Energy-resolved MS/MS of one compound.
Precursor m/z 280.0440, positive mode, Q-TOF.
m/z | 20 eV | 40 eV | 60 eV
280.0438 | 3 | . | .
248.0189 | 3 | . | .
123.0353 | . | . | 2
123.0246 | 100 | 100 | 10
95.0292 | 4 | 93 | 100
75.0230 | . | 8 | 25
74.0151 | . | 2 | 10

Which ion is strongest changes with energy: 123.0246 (C7H4FO+) at the low end, 95.0292 (C6H4F+) at the high end.
adduct: [M+H]+
formula: C13H10FNO3S
smiles: COC(=O)c1csc(NC(=O)c2cccc(F)c2)c1
